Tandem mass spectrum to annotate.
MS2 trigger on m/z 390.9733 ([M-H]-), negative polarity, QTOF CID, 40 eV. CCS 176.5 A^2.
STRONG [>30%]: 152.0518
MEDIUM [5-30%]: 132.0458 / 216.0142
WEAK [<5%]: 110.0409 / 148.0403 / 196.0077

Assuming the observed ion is [M-H]-, M is 390.9733 + 1.0073 = 391.9806 Da.
formula_candidates=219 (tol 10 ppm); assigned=C14H11Cl2FN2O4S; error=+1.3 ppm; rdbe=9
Explaining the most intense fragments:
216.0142 C8H7FNO3S-, loss of C6H3Cl2NO
196.0077 C8H6NO3S-, loss of C6H4Cl2FNO
152.0518 C8H7FNO-, loss of C6H3Cl2NO3S
132.0458 C8H6NO-, loss of C6H4Cl2FNO3S
Q: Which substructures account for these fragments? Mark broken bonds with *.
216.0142 *S(=O)(=O)c1ccc(F)c(NC(C)=O)c1
196.0077 *c1ccc(S(*)(=O)=O)cc1NC(C)=O
152.0518 *c1ccc(F)c(NC(C)=O)c1
132.0458 *c1ccc(*)c(NC(C)=O)c1
Thus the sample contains N-{5-[(4,5-dichloro-2-hydroxyphenyl)sulfamoyl]-2-fluorophenyl}acetamide (C14H11Cl2FN2O4S), drawn as CC(=O)Nc1cc(S(=O)(=O)Nc2cc(Cl)c(Cl)cc2O)ccc1F.
